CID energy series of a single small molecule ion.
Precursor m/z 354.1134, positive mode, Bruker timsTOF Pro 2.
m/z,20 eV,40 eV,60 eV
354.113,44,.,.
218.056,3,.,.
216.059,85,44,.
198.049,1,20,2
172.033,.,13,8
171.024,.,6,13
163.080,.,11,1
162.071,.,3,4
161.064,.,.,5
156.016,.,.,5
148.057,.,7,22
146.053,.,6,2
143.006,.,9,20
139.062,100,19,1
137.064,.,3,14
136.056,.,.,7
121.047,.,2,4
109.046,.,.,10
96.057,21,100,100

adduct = [M+H]+
formula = C15H17ClFN5O2
smiles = C(NC(=O)N1CCOC(c2ccc(F)c(Cl)c2)C1)c1ncn(C)n1
name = 2-(3-chloro-4-fluorophenyl)-N-[(1-methyl-1H-1,2,4-triazol-3-yl)methyl]morpholine-4-carboxamide
